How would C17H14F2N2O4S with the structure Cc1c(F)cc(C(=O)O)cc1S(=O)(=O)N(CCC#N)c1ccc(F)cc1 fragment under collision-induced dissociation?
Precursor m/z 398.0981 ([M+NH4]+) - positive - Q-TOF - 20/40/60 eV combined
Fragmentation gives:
ProductMz	relative abundance
107.029	0.05
108.037	0.14
124.056	0.68
136.032	0.28
164.075	0.70
258.072	0.05
363.061	1.00
381.073	0.06
CCS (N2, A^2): 188.0
